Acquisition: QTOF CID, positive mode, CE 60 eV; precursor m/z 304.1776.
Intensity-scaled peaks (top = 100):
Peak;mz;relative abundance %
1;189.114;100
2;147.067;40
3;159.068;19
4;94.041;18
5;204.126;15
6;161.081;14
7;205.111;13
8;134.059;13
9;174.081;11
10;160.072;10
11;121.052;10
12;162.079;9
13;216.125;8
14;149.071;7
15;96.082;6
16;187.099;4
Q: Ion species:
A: [M+H]+
Q: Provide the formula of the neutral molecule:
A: C15H21N5O2
Q: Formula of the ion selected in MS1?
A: C15H22N5O2+
Q: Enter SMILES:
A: CC(C)OCc1nc(-c2cnc(C3CCCC3)nc2N)no1
